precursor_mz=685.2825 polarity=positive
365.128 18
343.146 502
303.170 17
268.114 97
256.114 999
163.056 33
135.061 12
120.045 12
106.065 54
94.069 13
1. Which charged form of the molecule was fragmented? [2M+H]+
2. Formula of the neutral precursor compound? C19H19FN2O3
3. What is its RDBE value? 11
4. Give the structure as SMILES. COC(=O)NCc1ccc(NC(=O)C2CC2c2cccc(F)c2)cc1
5. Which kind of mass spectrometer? Bruker timsTOF Pro 2
6. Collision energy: stepped 20/40/60 eV
7. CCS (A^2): 248.5
